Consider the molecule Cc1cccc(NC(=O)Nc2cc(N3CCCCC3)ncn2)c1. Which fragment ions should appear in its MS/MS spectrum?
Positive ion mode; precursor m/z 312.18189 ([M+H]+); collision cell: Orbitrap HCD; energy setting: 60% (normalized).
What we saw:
**above 30% of base peak** 205.10817 [C10H13N4O+] / 179.12878 [C9H15N4+]
**5-30%** 135.09120 / 108.08028 [C7H10N+] / 111.09119
**below 5%** 93.05681 [C6H7N+] / 84.08033 [C5H10N+]
